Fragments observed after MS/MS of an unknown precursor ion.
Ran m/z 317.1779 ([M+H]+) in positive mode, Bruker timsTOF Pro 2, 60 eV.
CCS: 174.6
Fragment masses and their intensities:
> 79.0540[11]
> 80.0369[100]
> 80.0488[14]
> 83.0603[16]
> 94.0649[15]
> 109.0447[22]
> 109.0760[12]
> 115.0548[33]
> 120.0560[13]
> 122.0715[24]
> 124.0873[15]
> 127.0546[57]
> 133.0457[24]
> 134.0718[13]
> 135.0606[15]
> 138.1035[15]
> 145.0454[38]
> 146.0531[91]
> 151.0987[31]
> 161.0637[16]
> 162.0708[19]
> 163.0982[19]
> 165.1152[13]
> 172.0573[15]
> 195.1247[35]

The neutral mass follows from [M+H]+ as 317.1779 - 1.0073 = 316.1706 Da.
Formula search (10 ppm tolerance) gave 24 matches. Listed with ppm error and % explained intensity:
C14H22F2N4O2 -1.5 ppm, 75%
C17H21FN4O +2.2 ppm, 100%
C10H18F2N10 +7.0 ppm, 86%
Top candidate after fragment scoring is C17H21FN4O at +2.2 ppm with RDBE 9.
Consistent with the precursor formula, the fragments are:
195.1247 C9H15N4O+, loss of C8H7F
163.0982 C8H11N4+, loss of C9H11FO
146.0531 C10H7F+, loss of C7H15N4O
145.0454 C10H6F+, loss of C7H16N4O
133.0457 C9H6F+, loss of C8H16N4O
127.0546 C10H7+, loss of C7H15FN4O
122.0715 C6H8N3+, loss of C11H14FNO
115.0548 C9H7+, loss of C8H15FN4O
109.0447 C7H6F+, loss of C10H16N4O; fluorobenzyl
Likely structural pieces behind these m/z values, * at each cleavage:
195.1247 *C(O)CN(*)c1nnc(CC)c(CC)n1
163.0982 *CN(*)c1nnc(CC)c(CC)n1
109.0447 *C(*)c1cccc(F)c1
Identification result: 1-(5,6-diethyl-1,2,4-triazin-3-yl)-5-(3-fluorophenyl)pyrrolidin-3-ol (C17H21FN4O) with SMILES CCc1nnc(N2CC(O)CC2c2cccc(F)c2)nc1CC.
